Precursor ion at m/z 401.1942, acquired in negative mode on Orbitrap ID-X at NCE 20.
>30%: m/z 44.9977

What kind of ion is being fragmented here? [M+HCOO]-
Neutral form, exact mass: 356.1961
Which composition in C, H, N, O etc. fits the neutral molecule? C18H24N6O2
Structure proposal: CN(C)C(=O)c1ccc(C(=O)N2CCC(c3nc(N)n(C)n3)CC2)cc1
